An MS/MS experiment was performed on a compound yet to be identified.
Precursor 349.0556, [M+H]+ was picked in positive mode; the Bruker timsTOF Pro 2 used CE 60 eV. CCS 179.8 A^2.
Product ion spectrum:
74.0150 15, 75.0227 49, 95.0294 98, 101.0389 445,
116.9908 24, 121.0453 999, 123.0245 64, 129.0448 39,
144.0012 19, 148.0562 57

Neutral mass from [M+H]+: 349.0556 - 1.0073 = 348.0483 Da.
formula_candidates=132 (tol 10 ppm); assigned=C17H11ClF2N2O2; error=+1.8 ppm; rdbe=12
Product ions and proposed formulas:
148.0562 C9H7FN+, loss of C8H5ClFNO2
123.0245 C7H4FO+, loss of C10H8ClFN2O
95.0294 C6H4F+, loss of C11H8ClFN2O2
75.0227 C6H3+, loss of C11H9ClF2N2O2
Parts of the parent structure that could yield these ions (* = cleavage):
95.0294 *c1ccc(F)cc1
75.0227 *c1ccc(*)cc1
Best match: O=C(Cc1coc(-c2ccc(F)cc2)n1)Nc1cc(F)ccc1Cl [C17H11ClF2N2O2]
